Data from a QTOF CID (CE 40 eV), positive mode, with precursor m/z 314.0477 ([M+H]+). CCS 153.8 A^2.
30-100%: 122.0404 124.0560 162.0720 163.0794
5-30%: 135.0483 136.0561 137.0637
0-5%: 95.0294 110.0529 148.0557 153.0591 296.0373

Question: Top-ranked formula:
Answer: C11H11F4NO3S
Question: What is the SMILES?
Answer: O=S(=O)(c1cc(F)ccc1N1CCC(O)C1)C(F)(F)F
